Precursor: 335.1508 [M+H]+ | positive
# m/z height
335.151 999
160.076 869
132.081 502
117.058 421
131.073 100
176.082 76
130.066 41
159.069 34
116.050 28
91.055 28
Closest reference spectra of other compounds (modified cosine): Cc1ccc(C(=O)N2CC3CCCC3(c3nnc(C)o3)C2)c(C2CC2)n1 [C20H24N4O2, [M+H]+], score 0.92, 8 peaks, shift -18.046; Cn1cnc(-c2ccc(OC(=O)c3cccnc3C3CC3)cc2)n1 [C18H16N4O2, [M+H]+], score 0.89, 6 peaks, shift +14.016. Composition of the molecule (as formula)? C19H18N4O2. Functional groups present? ester; benzene ring; pyridine. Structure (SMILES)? n1cn(C)nc1-c1ccc(OC(=O)c2ccc(C)nc2C2CC2)cc1. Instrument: Bruker timsTOF Pro 2. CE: stepped 20/40/60 eV. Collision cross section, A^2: 189.9.
